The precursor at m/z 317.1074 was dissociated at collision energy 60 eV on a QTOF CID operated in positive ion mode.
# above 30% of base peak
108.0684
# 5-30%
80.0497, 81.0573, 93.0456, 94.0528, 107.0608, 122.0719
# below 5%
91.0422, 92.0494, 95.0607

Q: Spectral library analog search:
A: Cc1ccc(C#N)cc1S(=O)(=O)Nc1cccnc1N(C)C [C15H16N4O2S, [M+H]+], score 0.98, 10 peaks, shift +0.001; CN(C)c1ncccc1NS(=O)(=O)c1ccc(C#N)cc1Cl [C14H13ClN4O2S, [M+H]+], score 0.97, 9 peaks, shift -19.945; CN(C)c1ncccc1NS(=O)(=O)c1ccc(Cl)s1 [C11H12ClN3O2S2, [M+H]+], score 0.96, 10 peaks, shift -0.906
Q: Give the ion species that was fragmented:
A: [M+H]+
Q: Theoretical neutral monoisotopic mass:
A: 316.0994
Q: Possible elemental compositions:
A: C15H16N4O2S (+2.3 ppm), C8H19ClFN6O2P (+6.8 ppm), C8H16F3N6O2P (-7.3 ppm); 62 CHNOPSFCl formulas within 10 ppm
Q: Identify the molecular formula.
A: C15H16N4O2S
Q: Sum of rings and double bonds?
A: 10
Q: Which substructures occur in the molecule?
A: nitrile, sulfonamide, benzene ring, pyridine
Q: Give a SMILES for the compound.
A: CN(C)c1ncccc1NS(=O)(=O)c1ccc(CC#N)cc1
